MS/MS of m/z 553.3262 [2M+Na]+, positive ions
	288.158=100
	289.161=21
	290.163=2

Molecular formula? C15H23NO3. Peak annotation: 288.158 C15H23NNaO3+. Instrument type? Bruker timsTOF Pro 2. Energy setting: 40 eV. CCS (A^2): 235.6.
